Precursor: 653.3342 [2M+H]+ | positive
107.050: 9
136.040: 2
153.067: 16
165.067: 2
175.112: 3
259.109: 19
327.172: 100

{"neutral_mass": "326.1630", "formula": "C19H22N2O3", "precursor_ion": "C38H45N4O6+", "fragments": "327.172 C19H23N2O3+, 259.109 C14H15N2O3+, 153.067 C7H9N2O2+", "groups": "amide; benzene ring; pyridine", "smiles": "Cn1ccc(C(=O)NCc2ccccc2OC2CCCC2)cc1=O", "instrument": "Bruker timsTOF Pro 2", "collision_energy": "20/40/60 eV combined", "ccs": "250.1"}
